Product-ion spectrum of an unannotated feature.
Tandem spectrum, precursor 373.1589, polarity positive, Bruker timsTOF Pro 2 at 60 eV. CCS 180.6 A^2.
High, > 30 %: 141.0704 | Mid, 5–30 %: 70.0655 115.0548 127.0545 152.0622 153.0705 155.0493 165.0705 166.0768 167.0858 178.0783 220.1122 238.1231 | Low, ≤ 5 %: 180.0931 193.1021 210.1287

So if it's [M+H]+, the molecule itself is 373.1589 - 1.0073 = 372.1516 Da.
formula_candidates=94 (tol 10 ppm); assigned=C20H24N2O3S; error=+2.3 ppm; rdbe=10
Fragment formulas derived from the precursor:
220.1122 C16H14N+, loss of C4H11NO3S
167.0858 C13H11+, loss of C7H14N2O3S
165.0705 C13H9+, loss of C7H16N2O3S
153.0705 C12H9+, loss of C8H16N2O3S
141.0704 C11H9+, loss of C9H16N2O3S
127.0545 C10H7+, loss of C10H18N2O3S
70.0655 C4H8N+, loss of C16H17NO3S; pyrrolinium (proline/pyrrolidine immonium)
Substructures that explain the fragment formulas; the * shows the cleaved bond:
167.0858 *CC(*)Cc1cccc2ccccc12
165.0705 *CC(*)Cc1cccc2ccccc12
153.0705 *C(*)Cc1cccc2ccccc12
141.0704 *Cc1cccc2ccccc12
The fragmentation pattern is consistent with O=C(NC1CCS(=O)(=O)C1)N1CCCC1Cc1cccc2ccccc12, formula C20H24N2O3S.
